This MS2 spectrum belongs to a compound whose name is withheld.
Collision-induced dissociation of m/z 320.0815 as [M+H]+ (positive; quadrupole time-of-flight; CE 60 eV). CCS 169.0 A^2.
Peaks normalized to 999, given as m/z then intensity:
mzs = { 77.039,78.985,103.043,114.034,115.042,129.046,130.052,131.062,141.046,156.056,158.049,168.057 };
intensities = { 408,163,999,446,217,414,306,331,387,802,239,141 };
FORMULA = C13H13N5O3S
GROUPS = benzene ring, pyrimidine
SMILES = CS(=O)(=O)CCn1cnc2c(nnn2-c2ccccc2)c1=O
